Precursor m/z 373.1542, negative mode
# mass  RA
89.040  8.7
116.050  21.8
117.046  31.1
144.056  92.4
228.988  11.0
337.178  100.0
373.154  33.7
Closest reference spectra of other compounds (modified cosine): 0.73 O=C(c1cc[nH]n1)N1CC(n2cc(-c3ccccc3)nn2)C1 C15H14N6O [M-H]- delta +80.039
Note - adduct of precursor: [M+Cl]-
Elemental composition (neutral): C18H22N6O
Parent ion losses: ClH (hydrogen chloride) to 337.178
SMILES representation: CC(C)c1cc(C(=O)NCCn2cc(-c3ccccc3)nn2)n(C)n1
Instrument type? Orbitrap ID-X, MSn scans merged into one pseudo-MS2
CE: NCE 15/20/40/60 merged
